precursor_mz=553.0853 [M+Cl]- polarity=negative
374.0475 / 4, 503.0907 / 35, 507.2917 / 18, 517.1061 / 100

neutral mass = 518.1157
candidate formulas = C27H20ClFN4O4 (+0.4 ppm), C21H12F6N10 (+1.6 ppm), C18H19ClF4N10S (+3.8 ppm); 298 CHNOPSFCl formulas within 5 ppm
formula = C27H20ClFN4O4
precursor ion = C27H20Cl2FN4O4-
neutral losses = ClH (hydrogen chloride) to 517.1061
smiles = COc1cc(Nc2ncc3c(n2)-c2ccc(Cl)cc2C(c2c(F)cccc2OC)=NC3)ccc1C(=O)O
name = Alisertib
instrument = Orbitrap ID-X
collision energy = NCE 15%
